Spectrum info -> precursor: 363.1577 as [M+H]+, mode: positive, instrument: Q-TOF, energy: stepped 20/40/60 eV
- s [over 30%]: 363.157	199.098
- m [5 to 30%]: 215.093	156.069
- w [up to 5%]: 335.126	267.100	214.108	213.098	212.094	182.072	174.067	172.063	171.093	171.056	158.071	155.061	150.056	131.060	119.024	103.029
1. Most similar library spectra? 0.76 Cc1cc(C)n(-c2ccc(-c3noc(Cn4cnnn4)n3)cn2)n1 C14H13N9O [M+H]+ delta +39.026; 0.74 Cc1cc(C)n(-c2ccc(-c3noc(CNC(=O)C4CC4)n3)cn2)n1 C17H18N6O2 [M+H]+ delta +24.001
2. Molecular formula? C19H18N6O2
3. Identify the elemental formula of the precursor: C19H19N6O2+
4. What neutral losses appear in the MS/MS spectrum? C2H4 (ethylene) to 335.126
5. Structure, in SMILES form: Cc1cc(C)n(-c2ccc(-c3noc(-c4noc5c4CCCC5)n3)cn2)n1
